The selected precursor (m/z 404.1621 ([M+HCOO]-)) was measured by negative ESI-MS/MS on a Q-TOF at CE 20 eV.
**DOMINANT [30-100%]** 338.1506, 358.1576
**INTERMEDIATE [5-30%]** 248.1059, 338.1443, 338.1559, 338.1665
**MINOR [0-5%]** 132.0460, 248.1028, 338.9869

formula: C19H22FN3O3
smiles: O=C(Cc1ccccc1F)NCC1CC(c2nc(C3CC3)no2)CC1O
